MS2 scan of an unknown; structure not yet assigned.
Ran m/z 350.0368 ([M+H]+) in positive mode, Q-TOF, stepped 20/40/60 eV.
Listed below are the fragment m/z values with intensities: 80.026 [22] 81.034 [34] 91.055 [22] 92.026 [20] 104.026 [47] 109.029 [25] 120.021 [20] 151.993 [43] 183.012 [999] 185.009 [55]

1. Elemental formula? C15H12ClN3O3S
2. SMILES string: c1(C(=O)Nc2nc3ccc(Cl)cc3[nH]2)ccccc1S(C)(=O)=O
